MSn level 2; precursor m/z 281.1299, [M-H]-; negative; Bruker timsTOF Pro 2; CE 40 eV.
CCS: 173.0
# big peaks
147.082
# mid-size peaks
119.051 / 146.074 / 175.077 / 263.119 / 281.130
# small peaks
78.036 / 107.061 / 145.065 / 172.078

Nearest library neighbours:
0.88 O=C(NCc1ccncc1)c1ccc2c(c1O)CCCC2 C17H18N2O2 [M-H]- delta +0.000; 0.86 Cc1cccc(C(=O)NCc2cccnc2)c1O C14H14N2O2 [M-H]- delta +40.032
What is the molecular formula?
C17H18N2O2
Key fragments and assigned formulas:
263.119 C17H15N2O-, 175.077 C11H11O2-, 172.078 C11H10NO-, 147.082 C10H11O-, 146.074 C10H10O-, 145.065 C10H9O-, 119.051 C8H7O-
From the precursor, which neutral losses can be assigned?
H2O (water) to 263.119
Moieties:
amide, phenol, benzene ring, pyridine
Best-matching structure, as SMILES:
O=C(NCc1cccnc1)c1ccc2c(c1O)CCCC2
